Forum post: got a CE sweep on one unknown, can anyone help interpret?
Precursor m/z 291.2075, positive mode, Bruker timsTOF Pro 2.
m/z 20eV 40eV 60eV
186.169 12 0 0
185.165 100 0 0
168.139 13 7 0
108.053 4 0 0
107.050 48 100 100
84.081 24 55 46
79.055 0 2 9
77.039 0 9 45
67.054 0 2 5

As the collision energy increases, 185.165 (C10H21N2O+) gives way to 107.050 (C7H7O+) as the dominant ion.
1. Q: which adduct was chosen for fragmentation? [M+H]+
2. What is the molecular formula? C17H26N2O2
3. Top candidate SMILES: CC(C)CNC(=O)C1(NCc2ccc(O)cc2)CCCC1
